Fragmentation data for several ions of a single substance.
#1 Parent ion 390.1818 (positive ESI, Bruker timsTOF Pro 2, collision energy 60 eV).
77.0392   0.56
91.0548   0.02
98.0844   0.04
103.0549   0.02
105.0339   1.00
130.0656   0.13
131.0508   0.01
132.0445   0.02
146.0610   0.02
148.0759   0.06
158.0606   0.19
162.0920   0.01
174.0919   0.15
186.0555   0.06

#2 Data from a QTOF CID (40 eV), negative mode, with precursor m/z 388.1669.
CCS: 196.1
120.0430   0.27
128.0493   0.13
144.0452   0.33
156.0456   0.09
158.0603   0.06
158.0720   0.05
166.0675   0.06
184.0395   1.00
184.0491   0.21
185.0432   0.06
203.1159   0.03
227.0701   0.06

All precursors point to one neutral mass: 389.1745 from 390.1818 as [M+H]+, 389.1742 from 388.1669 as [M-H]-.
{"formula": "C23H23N3O3", "fragments": "from the [M-H]- precursor, 184.0395 C11H6NO2-, 158.0603 C10H8NO-, 156.0456 C10H6NO-, 144.0452 C9H6NO-, 128.0493 C9H6N-", "smiles": "O=C(Cn1ccc(=O)c2ccccc21)N1CCCN(C(=O)c2ccccc2)CC1"}
